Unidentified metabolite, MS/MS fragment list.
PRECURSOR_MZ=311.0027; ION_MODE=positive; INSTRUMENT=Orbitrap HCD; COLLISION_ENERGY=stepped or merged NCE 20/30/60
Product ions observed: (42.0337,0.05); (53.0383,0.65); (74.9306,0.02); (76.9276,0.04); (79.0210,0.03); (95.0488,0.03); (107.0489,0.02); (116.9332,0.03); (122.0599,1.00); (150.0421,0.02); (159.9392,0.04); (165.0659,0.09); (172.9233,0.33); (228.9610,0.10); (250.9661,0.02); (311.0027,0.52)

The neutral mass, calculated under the [M+H]+ assumption, is 311.0027 - 1.0073 = 309.9954 Da.
The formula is C12H11BrN2O3 (+0.4 ppm, RDBE 8).
How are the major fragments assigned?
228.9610 C7H6BrN2O2+, loss of C5H6O
172.9233 C5H2BrO2+, loss of C7H10N2O
165.0659 C8H9N2O2+, loss of C4H3BrO
159.9392 C4H3BrNO+, loss of C8H9NO2
122.0599 C7H8NO+, loss of C5H4BrNO2
53.0383 C4H5+, loss of C8H7BrN2O3
42.0337 C2H4N+, loss of C10H8BrNO3
Substructures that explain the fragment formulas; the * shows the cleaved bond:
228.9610 *C(C)=NNC(=O)c1ccc(Br)o1
172.9233 *C(=O)c1ccc(Br)o1
165.0659 *C(=O)NN=C(C)c1ccc(C)o1
122.0599 *N=C(C)c1ccc(C)o1
It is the C12H11BrN2O3 compound drawn as c1(Br)ccc(C(=O)NN=C(C)c2ccc(C)o2)o1.
